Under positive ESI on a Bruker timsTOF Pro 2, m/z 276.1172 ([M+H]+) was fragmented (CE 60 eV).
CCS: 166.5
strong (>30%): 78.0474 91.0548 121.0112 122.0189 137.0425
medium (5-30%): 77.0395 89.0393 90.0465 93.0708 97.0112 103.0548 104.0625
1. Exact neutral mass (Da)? 275.1092
2. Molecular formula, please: C14H17N3OS
3. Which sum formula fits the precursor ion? C14H18N3OS+
4. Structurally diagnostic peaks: 77.0395 = phenyl
5. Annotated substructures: amide; thioether; benzene ring; pyrazole
6. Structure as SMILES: CSc1ccc(C)c(C(=O)Nc2[nH]nc(C)c2C)c1
